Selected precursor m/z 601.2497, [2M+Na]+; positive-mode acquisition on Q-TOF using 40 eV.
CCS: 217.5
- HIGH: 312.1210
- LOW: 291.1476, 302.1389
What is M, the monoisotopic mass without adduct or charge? 289.1314. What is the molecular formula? C16H19NO4. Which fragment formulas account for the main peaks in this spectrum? 312.1210 C16H19NNaO4+.
